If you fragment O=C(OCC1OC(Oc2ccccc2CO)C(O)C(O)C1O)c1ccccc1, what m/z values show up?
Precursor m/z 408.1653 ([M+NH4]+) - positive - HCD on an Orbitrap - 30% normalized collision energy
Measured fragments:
107.0488 ... 100 (C7H7O+)
105.0332 ... 45 (C7H5O+)
249.0757 ... 16 (C13H13O5+)
231.0654 ... 14 (C13H11O4+)
267.0860 ... 12 (C13H15O6+)
127.0386 ... 8 (C6H7O3+)
123.0438 ... 7 (C7H7O2+)
109.0280 ... 7 (C6H5O2+)
